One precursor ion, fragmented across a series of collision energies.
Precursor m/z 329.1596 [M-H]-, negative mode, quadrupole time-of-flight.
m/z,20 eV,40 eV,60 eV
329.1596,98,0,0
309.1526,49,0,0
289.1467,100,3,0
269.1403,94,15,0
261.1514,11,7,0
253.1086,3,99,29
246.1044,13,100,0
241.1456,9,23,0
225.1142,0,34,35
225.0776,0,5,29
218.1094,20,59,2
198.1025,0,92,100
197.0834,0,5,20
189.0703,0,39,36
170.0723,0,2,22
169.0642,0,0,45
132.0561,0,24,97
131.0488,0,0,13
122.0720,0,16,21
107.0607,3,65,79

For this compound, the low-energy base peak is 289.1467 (C15H18FN4O-) and the high-energy base peak is 198.1025 (C12H12N3-).
Formula	C15H21F3N4O
Smiles	CCn1nc(NC(=O)C2CN(C)CC2C(F)(F)F)cc1C1CC1
Name	(3S,4S)-N-(5-cyclopropyl-1-ethyl-1H-pyrazol-3-yl)-1-methyl-4-(trifluoromethyl)pyrrolidine-3-carboxamide
